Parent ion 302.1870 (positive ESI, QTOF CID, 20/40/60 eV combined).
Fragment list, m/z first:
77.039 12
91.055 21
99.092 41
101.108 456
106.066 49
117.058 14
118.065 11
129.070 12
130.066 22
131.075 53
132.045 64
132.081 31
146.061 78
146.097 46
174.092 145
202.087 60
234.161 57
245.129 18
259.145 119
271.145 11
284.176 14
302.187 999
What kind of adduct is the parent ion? [M+H]+
Q: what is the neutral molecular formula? C17H23N3O2
Record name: N-{3-[2-(4-methylpiperazin-1-yl)-2-oxoethyl]phenyl}cyclopropanecarboxamide
Structure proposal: N(C(=O)C1CC1)c1cccc(CC(=O)N2CCN(C)CC2)c1
